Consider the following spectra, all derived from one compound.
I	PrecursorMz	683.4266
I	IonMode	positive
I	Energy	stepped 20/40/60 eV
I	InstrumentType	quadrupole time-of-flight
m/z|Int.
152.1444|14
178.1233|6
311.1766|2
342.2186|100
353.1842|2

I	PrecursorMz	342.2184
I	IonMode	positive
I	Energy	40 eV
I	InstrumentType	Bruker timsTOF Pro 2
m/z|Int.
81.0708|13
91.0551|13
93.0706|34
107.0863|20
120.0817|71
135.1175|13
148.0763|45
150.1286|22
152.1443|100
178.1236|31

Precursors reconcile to 341.2097 from 683.4266 as [2M+H]+, 341.2111 from 342.2184 as [M+H]+.
Question: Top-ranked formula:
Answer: C20H27N3O2
Question: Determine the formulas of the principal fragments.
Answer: from the [2M+H]+ precursor, 342.2186 C20H28N3O2+; 178.1233 C11H16NO+; 152.1444 C10H18N+
Question: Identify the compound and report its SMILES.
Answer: CNC(=O)c1ccc(CNC(=O)N2CCCC3(CC=CCC3)C2)cc1
